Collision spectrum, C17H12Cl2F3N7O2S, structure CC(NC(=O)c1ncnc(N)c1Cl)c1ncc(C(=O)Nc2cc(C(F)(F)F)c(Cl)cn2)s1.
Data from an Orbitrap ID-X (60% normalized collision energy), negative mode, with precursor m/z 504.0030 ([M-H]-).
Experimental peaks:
[56.9799,11]
[65.0140,14]
[83.9909,7] "C3H2NS-"
[92.0249,28] "C4H2N3-"
[128.0015,100] "C4H3ClN3-"
[184.9958,6]
[220.9725,12]
